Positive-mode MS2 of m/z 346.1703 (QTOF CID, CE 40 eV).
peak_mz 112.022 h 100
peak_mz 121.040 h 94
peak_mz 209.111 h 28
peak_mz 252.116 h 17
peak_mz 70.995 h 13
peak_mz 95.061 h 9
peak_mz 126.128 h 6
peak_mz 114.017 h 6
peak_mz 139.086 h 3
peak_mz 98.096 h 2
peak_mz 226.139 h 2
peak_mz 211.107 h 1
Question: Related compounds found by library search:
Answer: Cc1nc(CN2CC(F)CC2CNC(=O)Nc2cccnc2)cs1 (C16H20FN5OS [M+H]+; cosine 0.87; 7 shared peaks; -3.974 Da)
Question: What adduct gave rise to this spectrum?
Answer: [M+H]+
Question: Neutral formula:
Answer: C17H23N5OS
Question: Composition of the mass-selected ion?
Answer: C17H24N5OS+
Question: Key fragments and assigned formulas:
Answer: 252.116 C12H18N3OS+; 209.111 C11H17N2S+; 139.086 C7H11N2O+; 121.040 C6H5N2O+; 112.022 C5H6NS+; 95.061 C5H7N2+
Question: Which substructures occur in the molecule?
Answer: tertiary amine, urea, pyridine, piperidine, thiazole
Question: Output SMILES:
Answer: Cc1nc(CN2CCC(CNC(=O)Nc3cccnc3)CC2)cs1
